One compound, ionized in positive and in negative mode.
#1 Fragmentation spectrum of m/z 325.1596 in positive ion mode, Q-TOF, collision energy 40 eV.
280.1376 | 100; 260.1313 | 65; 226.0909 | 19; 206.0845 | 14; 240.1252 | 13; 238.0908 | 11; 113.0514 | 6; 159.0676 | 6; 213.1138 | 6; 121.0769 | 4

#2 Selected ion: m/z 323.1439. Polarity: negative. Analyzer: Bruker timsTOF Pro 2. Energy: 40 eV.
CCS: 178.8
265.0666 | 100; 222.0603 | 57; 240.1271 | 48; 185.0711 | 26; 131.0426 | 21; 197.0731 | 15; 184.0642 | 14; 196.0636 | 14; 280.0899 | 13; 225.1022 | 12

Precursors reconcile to 324.1523 from 325.1596 as [M+H]+, 324.1512 from 323.1439 as [M-H]-.
Write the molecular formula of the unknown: C14H18F2N6O
Base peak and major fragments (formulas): from the [M+H]+ precursor, 280.1376 C13H16F2N5+, 238.0908 C10H10F2N5+, 226.0909 C9H10F2N5+, 213.1138 C12H13N4+, 113.0514 C5H6FN2+
Can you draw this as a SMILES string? Cc1cc(C(F)F)n(-c2cc(NC(C(N)=O)C(C)C)ncn2)n1
